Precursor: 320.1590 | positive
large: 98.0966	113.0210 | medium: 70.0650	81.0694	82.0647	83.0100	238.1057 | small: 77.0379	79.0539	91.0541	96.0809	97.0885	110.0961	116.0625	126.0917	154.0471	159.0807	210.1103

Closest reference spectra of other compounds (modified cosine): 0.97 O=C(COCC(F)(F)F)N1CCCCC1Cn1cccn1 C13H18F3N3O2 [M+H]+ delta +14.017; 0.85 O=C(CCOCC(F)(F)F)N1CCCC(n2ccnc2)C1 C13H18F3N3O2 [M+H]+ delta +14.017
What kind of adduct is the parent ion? [M+H]+
Formula: C14H20F3N3O2
Fragment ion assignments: 238.1057 C10H15F3NO2+; 113.0210 C3H4F3O+; 98.0966 C6H12N+; 83.0100 C2H2F3+; 82.0647 C5H8N+; 81.0694 C6H9+; 79.0539 C6H7+; 70.0650 C4H8N+
Which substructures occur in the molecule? amide, piperidine, pyrazole, trifluoromethyl
SMILES: Cc1cnn(CC2CCCCN2C(=O)COCC(F)(F)F)c1
Instrument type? Bruker timsTOF Pro 2
Collision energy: 60 eV
CCS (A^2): 167.0
